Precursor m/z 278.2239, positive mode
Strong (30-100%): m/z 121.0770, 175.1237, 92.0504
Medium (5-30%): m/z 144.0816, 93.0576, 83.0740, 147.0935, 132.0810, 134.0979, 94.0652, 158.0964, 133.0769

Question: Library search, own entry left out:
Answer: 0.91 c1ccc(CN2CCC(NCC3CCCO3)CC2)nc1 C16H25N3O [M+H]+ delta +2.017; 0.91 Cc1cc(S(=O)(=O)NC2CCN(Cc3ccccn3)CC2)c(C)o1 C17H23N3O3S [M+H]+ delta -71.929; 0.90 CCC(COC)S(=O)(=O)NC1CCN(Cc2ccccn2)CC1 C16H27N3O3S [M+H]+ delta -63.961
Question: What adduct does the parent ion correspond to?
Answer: [M+H]+
Question: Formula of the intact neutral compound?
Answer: C16H27N3O
Question: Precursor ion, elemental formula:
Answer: C16H28N3O+
Question: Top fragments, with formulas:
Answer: 175.1237 C11H15N2+, 144.0816 C10H10N+, 121.0770 C7H9N2+, 92.0504 C6H6N+, 83.0740 C5H9N+
Question: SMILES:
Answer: CCC(C)(O)CNC1CCN(Cc2ccccn2)CC1
Question: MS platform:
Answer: Bruker timsTOF Pro 2
Question: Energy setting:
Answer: 40 eV
